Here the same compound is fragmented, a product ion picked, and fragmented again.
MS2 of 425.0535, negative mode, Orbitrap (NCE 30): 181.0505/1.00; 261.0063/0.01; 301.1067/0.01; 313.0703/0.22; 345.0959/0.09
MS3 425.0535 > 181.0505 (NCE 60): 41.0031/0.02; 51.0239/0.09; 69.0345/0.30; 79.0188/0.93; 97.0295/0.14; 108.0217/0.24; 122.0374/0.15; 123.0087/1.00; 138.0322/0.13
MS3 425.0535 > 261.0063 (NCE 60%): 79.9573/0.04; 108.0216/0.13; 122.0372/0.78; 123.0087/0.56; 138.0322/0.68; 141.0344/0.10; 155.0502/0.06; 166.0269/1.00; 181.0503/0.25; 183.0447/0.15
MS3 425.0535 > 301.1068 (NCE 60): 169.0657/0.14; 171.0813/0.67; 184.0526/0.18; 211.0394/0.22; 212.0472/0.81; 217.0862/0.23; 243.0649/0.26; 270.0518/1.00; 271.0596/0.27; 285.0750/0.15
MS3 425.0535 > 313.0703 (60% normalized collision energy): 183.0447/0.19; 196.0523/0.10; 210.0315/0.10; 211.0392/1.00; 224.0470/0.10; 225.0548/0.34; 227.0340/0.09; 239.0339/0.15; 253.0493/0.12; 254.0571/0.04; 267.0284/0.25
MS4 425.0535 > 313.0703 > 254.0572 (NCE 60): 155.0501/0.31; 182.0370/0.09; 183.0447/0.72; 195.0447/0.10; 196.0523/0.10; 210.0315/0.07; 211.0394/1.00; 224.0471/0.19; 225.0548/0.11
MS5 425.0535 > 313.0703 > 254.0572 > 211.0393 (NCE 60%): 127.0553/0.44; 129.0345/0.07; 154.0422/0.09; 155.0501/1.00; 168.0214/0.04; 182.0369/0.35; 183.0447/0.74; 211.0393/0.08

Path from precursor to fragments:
C18H17O10S- -(C9H8O6S)-> C9H9O4-
C18H17O10S- -(C9H8O3)-> C9H9O7S-
C18H17O10S- -(CO5S)-> C17H17O5-
C18H17O10S- -(CH4O4S)-> C17H13O6-
{"adduct": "[M-H]-", "formula": "C18H18O10S", "smiles": "COC(=O)c1cc(OS(=O)(=O)O)cc(OC)c1C(=O)c1c(O)cc(C)cc1OC"}
